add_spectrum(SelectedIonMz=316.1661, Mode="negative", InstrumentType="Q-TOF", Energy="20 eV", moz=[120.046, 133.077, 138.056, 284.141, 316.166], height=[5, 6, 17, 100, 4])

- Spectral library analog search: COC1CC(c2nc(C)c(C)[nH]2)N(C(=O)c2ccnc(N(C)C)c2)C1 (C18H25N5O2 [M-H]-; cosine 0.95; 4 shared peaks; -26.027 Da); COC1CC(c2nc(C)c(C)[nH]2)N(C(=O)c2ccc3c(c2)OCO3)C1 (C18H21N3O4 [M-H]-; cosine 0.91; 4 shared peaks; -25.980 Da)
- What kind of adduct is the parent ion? [M-H]-
- Candidate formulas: C15H25F2N3S (-1.1 ppm), C17H23N3O3 (-1.8 ppm), C18H21F2N3 (+9.5 ppm); 23 CHNOPSFCl formulas within 10 ppm
- Which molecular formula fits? C17H23N3O3
- Fragment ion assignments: 284.141 C16H18N3O2-; 138.056 C7H8NO2-; 133.077 C8H9N2-; 120.046 C7H6NO-
- Structural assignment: COC1CC(c2nc(C)c(C)[nH]2)N(C(=O)c2c(C)coc2C)C1
